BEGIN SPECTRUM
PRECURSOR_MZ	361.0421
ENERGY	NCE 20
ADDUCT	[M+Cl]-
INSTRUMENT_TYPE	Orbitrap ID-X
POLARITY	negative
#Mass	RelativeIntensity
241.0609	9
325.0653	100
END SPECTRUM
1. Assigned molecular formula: C17H14N2O3S
2. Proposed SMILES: N(Cc1ccco1)C(=O)c1cccc(NC(=O)c2cccs2)c1
3. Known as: N-(3-{[(2-furylmethyl)amino]carbonyl}phenyl)-2-thiophenecarboxamide
